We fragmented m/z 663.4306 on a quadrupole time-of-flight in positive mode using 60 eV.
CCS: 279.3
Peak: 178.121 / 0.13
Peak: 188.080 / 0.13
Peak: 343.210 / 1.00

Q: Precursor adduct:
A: [2M+Na]+
Q: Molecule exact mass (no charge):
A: 320.2212
Q: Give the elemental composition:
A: C17H28N4O2
Q: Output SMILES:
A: Cc1cc(NC(=O)N2CCC(OC3CCC3)CC2)nn1C(C)C
